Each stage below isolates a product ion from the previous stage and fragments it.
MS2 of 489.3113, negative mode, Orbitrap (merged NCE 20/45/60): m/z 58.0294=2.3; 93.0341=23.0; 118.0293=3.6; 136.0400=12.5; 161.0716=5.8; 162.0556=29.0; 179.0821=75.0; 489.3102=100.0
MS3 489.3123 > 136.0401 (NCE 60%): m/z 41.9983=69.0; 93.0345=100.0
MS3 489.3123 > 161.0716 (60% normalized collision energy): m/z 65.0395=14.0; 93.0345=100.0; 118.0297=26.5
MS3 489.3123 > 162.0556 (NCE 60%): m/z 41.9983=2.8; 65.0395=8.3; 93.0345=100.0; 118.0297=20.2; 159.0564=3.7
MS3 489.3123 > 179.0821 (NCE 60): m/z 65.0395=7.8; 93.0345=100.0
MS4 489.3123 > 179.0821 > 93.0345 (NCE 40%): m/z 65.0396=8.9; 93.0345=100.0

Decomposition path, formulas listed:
C31H41N2O3- -(C24H35NO)-> C7H6NO2-
C31H41N2O3- -(C22H32O2)-> C9H9N2O-
C31H41N2O3- -(C22H33NO)-> C9H8NO2-
C31H41N2O3- -(C22H30O)-> C9H11N2O2- -(C3H6N2O)-> C6H5O-
Q: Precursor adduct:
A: [M-H]-
Q: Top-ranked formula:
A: C31H42N2O3
Q: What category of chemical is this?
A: Benzene and substituted derivatives / Benzoic acids and derivatives
Q: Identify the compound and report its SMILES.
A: CCC=CCC=CCC=CCC=CCC=CCC=CCCC(=O)NCCNC(=O)c1ccccc1O
Q: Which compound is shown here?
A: Edasalonexent
